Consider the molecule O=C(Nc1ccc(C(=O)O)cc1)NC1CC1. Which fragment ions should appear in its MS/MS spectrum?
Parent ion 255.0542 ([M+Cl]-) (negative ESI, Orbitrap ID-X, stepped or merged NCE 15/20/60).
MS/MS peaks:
187.0509 100.0 C10H7N2O2-
219.0771 77.6 C11H11N2O3-
67.0297 63.2 C3H3N2-
92.0500 19.6 C6H6N-
143.0609 14.4 C9H7N2-
175.0870 7.3 C10H11N2O-
116.0501 5.1
